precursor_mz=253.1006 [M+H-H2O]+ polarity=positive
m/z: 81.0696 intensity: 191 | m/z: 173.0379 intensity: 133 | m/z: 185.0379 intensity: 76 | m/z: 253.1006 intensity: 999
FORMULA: C12H18N2O3S
SMILES: CS(=O)(=O)c1ccc(NCC2(O)CCCC2)nc1
INSTRUMENT: Orbitrap ID-X
COLLISION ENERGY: NCE 20
